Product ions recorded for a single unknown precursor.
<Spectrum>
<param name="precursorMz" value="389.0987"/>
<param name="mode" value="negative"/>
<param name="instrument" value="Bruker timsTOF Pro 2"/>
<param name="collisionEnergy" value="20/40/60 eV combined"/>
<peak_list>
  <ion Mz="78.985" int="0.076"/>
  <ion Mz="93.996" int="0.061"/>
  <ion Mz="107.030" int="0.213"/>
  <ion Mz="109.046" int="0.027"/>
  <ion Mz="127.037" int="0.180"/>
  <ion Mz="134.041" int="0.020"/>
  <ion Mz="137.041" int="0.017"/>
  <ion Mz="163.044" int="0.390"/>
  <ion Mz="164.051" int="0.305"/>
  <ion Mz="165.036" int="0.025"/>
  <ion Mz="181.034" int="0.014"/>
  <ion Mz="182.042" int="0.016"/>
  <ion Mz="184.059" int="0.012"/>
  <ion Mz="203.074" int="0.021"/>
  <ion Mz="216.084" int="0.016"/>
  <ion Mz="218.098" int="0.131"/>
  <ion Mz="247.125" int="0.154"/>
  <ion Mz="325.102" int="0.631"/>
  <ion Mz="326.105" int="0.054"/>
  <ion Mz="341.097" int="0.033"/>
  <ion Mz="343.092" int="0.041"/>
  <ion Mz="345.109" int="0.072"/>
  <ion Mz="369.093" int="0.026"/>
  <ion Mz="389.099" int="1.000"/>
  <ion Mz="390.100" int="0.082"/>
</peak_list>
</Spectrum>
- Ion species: [M-H]-
- Empirical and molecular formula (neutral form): C16H20F2N2O5S
- Resolved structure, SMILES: Cc1cc(C(=O)N(CC(=O)O)C2CCN(S(C)(=O)=O)CC2)c(F)cc1F
